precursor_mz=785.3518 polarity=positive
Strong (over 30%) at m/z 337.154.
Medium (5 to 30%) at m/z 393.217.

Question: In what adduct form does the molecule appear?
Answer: [M]+
Question: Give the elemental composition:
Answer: C43H51N3O11
Question: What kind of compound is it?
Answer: Macrolactams
Question: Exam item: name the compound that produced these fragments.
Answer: Rifaximin
Question: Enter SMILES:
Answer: COC1C=COC2(C)Oc3c(C)c(O)c4c(O)c(c5c(nc6cc(C)ccn65)c4c3C2=O)NC(=O)C(C)=CC=CC(C)C(O)C(C)C(O)C(C)C(OC(C)=O)C1C
Question: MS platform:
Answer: Orbitrap ID-X
Question: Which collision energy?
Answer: NCE 20%
